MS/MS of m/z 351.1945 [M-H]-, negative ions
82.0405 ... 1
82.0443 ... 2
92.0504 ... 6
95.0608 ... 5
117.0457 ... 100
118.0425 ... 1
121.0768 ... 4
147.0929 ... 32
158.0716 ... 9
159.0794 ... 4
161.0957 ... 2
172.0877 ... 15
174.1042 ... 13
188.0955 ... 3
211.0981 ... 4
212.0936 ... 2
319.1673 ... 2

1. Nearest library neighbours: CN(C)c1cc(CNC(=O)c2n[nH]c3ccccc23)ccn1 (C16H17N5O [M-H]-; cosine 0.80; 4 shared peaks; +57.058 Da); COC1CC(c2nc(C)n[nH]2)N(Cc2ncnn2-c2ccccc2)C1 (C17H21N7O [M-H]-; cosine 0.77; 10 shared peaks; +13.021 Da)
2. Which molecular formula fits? C19H24N6O
3. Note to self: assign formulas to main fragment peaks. 172.0877 C10H10N3-; 147.0929 C9H11N2-; 117.0457 C7H5N2-
4. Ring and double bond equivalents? 11
5. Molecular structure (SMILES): COC1CC(c2nc(C)c(C)[nH]2)N(Cc2ncnn2-c2ccccc2)C1
6. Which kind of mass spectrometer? Bruker timsTOF Pro 2
7. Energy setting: 40 eV
8. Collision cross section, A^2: 184.3
